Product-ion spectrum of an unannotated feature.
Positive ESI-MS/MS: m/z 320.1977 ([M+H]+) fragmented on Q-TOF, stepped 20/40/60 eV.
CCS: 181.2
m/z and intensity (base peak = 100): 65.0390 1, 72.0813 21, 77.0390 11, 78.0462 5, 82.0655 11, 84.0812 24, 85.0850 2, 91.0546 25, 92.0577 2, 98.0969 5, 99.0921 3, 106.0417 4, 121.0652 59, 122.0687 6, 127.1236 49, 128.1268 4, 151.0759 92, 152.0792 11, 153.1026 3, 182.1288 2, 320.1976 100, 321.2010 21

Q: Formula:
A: C17H25N3O3
Q: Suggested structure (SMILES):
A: COc1ccc(CNC(=O)N2CCN3CCC2CC3)c(OC)c1
